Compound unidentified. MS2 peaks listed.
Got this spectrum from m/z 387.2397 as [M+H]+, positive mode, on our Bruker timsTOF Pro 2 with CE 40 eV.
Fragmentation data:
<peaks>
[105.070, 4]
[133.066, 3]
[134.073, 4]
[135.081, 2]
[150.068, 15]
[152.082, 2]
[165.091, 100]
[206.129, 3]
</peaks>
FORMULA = C21H30N4O3
SMILES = CCn1ccnc(N2CCC(NC(C)c3ccc(OC)c(OC)c3)CC2)c1=O
